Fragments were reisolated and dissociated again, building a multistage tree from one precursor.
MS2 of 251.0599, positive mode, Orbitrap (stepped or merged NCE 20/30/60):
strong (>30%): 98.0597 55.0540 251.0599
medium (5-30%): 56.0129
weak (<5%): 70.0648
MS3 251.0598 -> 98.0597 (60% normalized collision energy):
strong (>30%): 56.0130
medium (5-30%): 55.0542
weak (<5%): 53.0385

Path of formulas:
C10H11N4O2S+ -(C5H3N3OS)-> C5H8NO+
ADDUCT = [M+H]+
FORMULA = C10H10N4O2S
SMILES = O=C(c1nnc(-c2cscn2)o1)N1CCCC1
